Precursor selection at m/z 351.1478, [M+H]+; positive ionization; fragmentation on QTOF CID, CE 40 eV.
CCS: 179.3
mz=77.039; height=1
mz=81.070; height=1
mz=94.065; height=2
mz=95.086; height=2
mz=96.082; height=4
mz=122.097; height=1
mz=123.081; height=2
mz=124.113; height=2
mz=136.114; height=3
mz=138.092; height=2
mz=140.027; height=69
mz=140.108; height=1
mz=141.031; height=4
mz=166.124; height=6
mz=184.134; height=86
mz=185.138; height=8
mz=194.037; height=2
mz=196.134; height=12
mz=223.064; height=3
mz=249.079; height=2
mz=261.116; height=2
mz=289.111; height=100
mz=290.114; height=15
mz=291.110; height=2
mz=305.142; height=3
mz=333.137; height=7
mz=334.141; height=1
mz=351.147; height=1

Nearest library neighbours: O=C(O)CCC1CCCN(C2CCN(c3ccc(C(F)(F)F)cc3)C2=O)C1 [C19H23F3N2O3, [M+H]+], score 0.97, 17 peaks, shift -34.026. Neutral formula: C18H23ClN2O3. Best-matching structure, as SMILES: O=C(O)CCC1CCCN(C2CCN(c3ccccc3Cl)C2=O)C1.
